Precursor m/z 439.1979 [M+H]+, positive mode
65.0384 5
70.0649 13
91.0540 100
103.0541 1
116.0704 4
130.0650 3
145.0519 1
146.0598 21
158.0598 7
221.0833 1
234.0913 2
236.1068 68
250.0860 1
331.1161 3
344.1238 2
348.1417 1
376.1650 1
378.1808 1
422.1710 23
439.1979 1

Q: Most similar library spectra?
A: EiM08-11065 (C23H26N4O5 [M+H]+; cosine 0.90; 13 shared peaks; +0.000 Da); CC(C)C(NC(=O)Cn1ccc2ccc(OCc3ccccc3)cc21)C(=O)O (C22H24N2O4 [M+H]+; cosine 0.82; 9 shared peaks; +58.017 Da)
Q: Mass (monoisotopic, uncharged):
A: 438.1903
Q: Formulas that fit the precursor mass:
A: C14H28FN8O5P (+0.4 ppm), C23H26N4O5 (+0.7 ppm), C15H30N6O7S (+2.2 ppm), C18H27ClF4N6 (-3.6 ppm); 88 CHNOPSFCl formulas within 5 ppm
Q: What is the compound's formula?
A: C23H26N4O5
Q: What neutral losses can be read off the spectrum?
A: H3N (ammonia) to 422.1710
Q: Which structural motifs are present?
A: carboxylic acid; amide; urea; benzene ring; indole
Q: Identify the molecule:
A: EiM08-12174
Q: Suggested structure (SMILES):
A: NC(=O)NCCCC(NC(=O)Cn1ccc2ccc(OCc3ccccc3)cc21)C(=O)O
Q: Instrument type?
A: Orbitrap ID-X, MSn scans merged into one pseudo-MS2
Q: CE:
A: merged NCE 15/20/40/60
